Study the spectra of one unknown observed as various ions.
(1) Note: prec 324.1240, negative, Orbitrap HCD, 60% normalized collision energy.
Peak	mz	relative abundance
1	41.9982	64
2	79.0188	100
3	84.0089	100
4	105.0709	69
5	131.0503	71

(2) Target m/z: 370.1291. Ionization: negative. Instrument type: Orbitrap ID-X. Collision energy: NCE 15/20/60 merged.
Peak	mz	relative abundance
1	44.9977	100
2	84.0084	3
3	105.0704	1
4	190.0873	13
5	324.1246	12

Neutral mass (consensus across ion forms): 325.1313 from 324.1240 as [M-H]-, 325.1309 from 370.1291 as [M+HCOO]-
{"formula": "C19H19NO4", "fragments": "from the [M-H]- precursor, 131.0503 C9H7O-, 105.0709 C8H9-, 84.0089 C3H2NO2-, 79.0188 C5H3O-, 41.9982 CNO-", "smiles": "Cc1cccc(CC(=O)NCC(O)c2ccc(-c3ccco3)o2)c1"}
